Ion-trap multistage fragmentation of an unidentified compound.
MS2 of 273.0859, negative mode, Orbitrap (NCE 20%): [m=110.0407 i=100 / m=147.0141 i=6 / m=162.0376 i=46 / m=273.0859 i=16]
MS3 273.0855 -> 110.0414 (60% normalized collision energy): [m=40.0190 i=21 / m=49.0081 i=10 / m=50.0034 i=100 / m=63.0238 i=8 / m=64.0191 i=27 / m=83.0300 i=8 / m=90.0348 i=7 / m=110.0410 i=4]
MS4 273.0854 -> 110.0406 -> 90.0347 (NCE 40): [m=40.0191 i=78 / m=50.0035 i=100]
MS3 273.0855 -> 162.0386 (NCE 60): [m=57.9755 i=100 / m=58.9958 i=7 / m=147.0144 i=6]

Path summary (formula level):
C15H14FN2S- -(C9H9NS)-> C6H5FN- -(FH)-> C6H4N-
C15H14FN2S- -(C6H6FN)-> C9H8NS-
adduct: [M-H]-
formula: C15H15FN2S
smiles: c1(C(C)NC(=S)Nc2ccc(F)cc2)ccccc1
